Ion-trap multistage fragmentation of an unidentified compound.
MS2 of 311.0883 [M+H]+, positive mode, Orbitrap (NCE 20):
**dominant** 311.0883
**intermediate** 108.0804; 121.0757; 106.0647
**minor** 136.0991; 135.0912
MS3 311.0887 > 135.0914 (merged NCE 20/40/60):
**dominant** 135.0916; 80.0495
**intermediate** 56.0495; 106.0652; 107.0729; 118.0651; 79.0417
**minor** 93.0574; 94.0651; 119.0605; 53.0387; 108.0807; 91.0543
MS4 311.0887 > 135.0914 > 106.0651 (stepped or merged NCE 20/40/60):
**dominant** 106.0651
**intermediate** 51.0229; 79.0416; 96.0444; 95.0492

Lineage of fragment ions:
C14H19N2O2S2+ -(C6H8O2S2)-> C8H11N2+ -(CH3N)-> C7H8N+
formula	C14H18N2O2S2
smiles	Cc1cc(S(=O)(=O)N(C)C(C)c2cccnc2)sc1C
